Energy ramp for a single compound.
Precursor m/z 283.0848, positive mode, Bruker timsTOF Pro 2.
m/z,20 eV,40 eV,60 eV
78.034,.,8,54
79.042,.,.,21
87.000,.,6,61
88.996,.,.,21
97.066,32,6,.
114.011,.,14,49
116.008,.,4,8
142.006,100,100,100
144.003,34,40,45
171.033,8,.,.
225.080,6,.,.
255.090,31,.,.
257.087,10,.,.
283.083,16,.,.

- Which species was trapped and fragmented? [M+H-H2O]+
- Candidate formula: C13H17ClN2O4
- Best-matching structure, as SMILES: Cn1cc(Cl)cc1C(=O)NCC1(C(=O)O)CCOCC1
